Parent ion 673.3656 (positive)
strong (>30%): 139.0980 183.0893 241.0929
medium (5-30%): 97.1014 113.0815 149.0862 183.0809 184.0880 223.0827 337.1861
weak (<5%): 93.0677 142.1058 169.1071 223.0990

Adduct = [2M+H]+
Formula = C16H24N4O4
Groups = carboxylic acid; amide
Name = 3-methyl-7-{2-[(2-methylcyclohexyl)oxy]acetyl}-5H,6H,7H,8H-[1,2,4]triazolo[4,3-a]pyrazine-6-carboxylic acid
Smiles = Cc1nnc2n1CC(C(=O)O)N(C(=O)COC1CCCCC1C)C2
Instrument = Bruker timsTOF Pro 2
Collision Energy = 60 eV
Ccs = 265.3
